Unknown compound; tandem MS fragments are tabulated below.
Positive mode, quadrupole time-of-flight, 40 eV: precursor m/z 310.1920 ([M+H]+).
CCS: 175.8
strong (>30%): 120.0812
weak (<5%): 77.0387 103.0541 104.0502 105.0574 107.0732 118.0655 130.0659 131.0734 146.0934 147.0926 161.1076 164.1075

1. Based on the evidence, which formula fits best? C19H23N3O
2. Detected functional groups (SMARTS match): alcohol, aniline nitrogen, benzene ring, imidazole
3. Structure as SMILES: Cc1cc2ncn(CC(O)CN(C)c3ccccc3)c2cc1C
